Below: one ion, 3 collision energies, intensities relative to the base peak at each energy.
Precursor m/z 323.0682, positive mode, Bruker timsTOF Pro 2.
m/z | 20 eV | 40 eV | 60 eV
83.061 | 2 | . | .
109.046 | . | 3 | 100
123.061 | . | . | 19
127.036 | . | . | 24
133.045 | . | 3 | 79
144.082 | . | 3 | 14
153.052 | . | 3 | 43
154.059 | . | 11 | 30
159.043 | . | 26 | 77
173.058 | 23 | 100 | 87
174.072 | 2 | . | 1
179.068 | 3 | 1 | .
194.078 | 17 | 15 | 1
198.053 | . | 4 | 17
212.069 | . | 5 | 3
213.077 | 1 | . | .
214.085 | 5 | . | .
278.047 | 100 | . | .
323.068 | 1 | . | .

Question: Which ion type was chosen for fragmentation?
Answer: [M+H]+
Question: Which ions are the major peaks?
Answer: 278.047 C11H11F3NO2S+; 159.043 C8H6F3+
Question: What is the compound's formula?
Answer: C12H13F3N2O3S
Question: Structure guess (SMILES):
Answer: Cc1cc(C(F)(F)F)ccc1S(=O)(=O)NC1(C(N)=O)CC1
